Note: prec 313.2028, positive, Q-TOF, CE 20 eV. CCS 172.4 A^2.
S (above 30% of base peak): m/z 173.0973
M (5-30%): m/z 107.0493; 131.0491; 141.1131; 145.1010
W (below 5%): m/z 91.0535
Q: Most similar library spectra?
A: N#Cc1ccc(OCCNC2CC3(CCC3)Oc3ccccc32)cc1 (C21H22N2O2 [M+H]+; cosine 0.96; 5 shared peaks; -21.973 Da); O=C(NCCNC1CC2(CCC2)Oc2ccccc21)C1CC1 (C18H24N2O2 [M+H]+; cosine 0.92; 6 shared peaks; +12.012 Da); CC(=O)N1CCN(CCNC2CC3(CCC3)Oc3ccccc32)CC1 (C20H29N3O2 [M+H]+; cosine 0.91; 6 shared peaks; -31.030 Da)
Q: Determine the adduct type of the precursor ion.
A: [M+H]+
Q: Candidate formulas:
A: C10H26ClFN8 (+0.7 ppm), C18H24N4O (+1.6 ppm), C12H26F2N4O3 (-5.7 ppm), C15H30F2O2S (+6.6 ppm); 20 CHNOPSFCl formulas within 10 ppm
Q: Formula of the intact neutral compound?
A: C18H24N4O
Q: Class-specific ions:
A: 91.0535 = benzyl/tropylium
Q: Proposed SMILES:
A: CC(CCn1cncn1)NC1CC2(CCC2)Oc2ccccc21
